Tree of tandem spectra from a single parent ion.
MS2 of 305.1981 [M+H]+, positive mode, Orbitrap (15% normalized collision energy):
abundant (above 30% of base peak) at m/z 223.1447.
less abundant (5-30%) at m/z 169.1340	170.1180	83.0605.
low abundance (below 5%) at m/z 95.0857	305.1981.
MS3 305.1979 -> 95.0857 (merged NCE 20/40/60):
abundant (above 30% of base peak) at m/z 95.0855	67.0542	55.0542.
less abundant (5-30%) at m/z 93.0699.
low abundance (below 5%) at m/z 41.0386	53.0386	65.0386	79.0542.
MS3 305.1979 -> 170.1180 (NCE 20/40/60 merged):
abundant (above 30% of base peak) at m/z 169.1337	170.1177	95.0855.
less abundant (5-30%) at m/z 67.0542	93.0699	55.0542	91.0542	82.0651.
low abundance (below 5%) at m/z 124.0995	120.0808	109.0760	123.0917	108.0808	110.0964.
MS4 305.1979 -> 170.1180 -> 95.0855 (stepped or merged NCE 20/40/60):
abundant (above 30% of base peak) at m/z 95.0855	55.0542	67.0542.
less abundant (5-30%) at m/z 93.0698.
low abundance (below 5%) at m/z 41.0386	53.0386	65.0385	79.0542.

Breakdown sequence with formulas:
C16H25N4O2+ -(C9H14N4O2)-> C7H11+
Formula: C16H24N4O2
Smiles: COCC1(c2noc(CCn3cc(C)cn3)n2)CCCCC1
